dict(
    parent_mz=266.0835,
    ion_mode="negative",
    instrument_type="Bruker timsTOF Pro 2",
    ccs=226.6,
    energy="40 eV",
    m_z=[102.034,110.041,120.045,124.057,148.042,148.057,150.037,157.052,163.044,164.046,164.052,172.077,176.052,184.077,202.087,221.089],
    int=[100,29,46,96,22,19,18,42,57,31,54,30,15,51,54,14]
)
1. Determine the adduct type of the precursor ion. [M-H]-
2. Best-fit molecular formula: C13H14FNO4
3. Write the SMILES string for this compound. O=C(O)Cc1ccc(NC(=O)C2CCCO2)cc1F
4. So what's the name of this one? 2-[2-fluoro-4-(oxolane-2-amido)phenyl]acetic acid
